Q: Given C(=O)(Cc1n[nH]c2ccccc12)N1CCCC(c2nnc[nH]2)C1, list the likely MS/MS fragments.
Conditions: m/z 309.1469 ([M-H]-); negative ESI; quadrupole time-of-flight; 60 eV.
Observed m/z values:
m/z (Th);RelativeIntensity;label
81.034;78;C5H5O-
82.042;423;C3H4N3-
94.041;127;C4H4N3-
101.040;267;
107.049;32;C7H7O-
149.083;130;C7H9N4-
151.099;1000;C7H11N4-
Collision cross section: 165.8
